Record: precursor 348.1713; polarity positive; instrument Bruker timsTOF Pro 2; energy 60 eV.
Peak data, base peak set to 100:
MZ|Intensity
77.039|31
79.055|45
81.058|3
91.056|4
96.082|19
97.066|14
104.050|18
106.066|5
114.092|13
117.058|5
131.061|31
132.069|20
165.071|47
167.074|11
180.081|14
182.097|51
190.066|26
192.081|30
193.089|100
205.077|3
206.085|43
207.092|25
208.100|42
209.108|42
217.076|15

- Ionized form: [M+H]+
- Neutral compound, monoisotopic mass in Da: 347.1634
- Are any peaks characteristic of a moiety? 77.039 = phenyl
- Provide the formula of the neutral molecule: C21H21N3O2
- Rings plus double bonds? 13
- Identify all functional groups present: urea, benzene ring, indole
- Output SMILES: c12ccccc1c(NC(=O)NC1CC3CCC1O3)c(-c1ccccc1)[nH]2
